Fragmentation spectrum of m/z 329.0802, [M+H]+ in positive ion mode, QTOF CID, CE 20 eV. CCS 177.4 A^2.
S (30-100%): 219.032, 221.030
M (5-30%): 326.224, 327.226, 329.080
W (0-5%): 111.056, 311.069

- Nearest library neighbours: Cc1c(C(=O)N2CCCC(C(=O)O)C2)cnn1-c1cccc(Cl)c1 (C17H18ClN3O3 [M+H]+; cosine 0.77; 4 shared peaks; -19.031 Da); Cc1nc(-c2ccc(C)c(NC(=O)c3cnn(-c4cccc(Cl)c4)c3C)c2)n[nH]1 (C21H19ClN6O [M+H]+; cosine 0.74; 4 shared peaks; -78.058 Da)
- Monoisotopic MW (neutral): 328.0727
- Candidate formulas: C16H13ClN4O2 (+0.7 ppm), C10H14F6O5 (-4.9 ppm), C7H16ClF3N4O5 (-9.8 ppm); 92 CHNOPSFCl formulas within 10 ppm
- So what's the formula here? C16H13ClN4O2
- Interpreted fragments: 219.032 C11H8ClN2O+
- Top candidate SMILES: Cc1c(C(=O)Nc2cccnc2O)cnn1-c1ccccc1Cl
